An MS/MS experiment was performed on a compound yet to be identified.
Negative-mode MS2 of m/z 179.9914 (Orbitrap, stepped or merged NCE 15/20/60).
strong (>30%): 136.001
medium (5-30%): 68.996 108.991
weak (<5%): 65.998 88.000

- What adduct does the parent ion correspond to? [M-H]-
- formula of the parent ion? C5HF3NO3-
- Top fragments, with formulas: 136.001 C4HF3NO-, 68.996 CF3-
- From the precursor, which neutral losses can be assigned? CO2 (carbon dioxide) to 136.001
- Formula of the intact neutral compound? C5H2F3NO3
- Ring/double-bond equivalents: 4
- Name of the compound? 4-(trifluoromethyl)-1,3-oxazole-5-carboxylic acid
- Resolved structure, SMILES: c1nc(C(F)(F)F)c(C(=O)O)o1
